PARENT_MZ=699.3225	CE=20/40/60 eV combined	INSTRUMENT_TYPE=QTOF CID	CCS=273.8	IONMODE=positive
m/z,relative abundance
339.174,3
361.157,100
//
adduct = [2M+Na]+
formula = C17H26N2O3S
